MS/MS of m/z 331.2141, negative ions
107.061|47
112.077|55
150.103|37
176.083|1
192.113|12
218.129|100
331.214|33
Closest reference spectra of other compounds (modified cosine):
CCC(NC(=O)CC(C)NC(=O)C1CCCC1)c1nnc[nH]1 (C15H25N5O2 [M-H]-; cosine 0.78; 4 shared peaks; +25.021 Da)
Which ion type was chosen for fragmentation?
[M-H]-
Formulas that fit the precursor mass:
C18H28N4O2 (+0.5 ppm), C16H33N2O3P (-4.5 ppm), C14H24N10 (+8.5 ppm); 14 CHNOPSFCl formulas within 10 ppm
Formula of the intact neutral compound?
C18H28N4O2
Major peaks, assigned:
218.129 C12H16N3O-, 112.077 C6H10NO-, 107.061 C6H7N2-
Output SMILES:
Cc1cccc(NCCNC(=O)CC(C)NC(=O)C2CCCC2)n1
MS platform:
Bruker timsTOF Pro 2
CE:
stepped 20/40/60 eV
Collision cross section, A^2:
187.6
